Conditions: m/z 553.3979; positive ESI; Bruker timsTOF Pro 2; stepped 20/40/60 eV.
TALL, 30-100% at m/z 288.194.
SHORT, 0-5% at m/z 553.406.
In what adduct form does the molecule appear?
[2M+Na]+
What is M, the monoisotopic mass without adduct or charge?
265.2042
Candidate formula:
C16H27NO2
Calc. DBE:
4
